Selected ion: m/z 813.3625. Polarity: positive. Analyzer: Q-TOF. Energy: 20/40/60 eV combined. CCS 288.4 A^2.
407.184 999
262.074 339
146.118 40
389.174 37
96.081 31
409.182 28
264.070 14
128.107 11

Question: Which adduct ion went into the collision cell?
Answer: [2M+H]+
Question: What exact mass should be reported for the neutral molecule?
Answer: 406.1772
Question: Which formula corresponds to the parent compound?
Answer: C20H27ClN4O3
Question: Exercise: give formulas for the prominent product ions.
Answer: 407.184 C20H28ClN4O3+; 389.174 C20H26ClN4O2+; 262.074 C13H13ClN3O+; 146.118 C7H16NO2+; 96.081 C6H10N+
Question: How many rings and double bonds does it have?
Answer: 9
Question: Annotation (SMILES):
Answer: COCC1(O)CCN(C(=O)Nc2cnn(-c3ccccc3Cl)c2C(C)C)CC1
